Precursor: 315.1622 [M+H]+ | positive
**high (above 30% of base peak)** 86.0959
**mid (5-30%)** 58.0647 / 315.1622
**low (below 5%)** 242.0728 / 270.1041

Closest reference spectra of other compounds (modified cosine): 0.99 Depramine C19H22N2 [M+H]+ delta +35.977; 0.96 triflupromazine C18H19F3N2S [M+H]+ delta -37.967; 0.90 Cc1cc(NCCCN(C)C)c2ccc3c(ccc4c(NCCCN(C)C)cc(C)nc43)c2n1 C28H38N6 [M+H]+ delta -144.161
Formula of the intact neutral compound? C19H23ClN2
Which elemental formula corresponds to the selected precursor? C19H24ClN2+
Peak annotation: 86.0959 C5H12N+, 58.0647 C3H8N+
What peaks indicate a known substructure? 58.0647 = dimethyliminium
Please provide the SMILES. CN(C)CCCN1c2ccccc2CCc2ccc(Cl)cc21
Name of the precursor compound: clomipramine
Instrument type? Orbitrap ID-X
Collision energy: 20% (normalized)
